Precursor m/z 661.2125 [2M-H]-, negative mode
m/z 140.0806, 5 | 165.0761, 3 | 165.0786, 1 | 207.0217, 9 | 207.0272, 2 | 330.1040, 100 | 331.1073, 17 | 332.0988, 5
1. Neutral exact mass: 331.1103
2. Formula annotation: C15H17N5O2S
3. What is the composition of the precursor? C30H33N10O4S2-
4. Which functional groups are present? amide, furan, thiazole
5. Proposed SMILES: Cc1nc(-c2cc(C(=O)NCc3nnc(C(C)C)[nH]3)co2)cs1
6. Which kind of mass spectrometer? Bruker timsTOF Pro 2
7. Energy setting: 40 eV
8. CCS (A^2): 259.7
